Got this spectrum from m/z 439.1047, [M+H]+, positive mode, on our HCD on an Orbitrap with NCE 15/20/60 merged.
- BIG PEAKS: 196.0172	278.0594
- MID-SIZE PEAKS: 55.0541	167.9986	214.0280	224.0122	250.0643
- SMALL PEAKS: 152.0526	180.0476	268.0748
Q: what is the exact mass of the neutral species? 438.0973. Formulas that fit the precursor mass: C19H17F3N4O3S (+0.2 ppm), C14H18ClF3N8OS (+2.1 ppm), C20H22O9S (-2.4 ppm), C29H17ClF2 (-2.9 ppm); 149 CHNOPSFCl formulas within 5 ppm. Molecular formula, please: C19H17F3N4O3S. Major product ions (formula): 278.0594 C12H12N3O3S+, 196.0172 C7H6N3O2S+, 167.9986 C6H4N2O2S+. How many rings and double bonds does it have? 12. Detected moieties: amide; lactam; thioether; benzene ring; trifluoromethyl. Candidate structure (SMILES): O=C(Cn1ncc2c(c1=O)N(CC1CC1)C(=O)CS2)Nc1ccccc1C(F)(F)F.
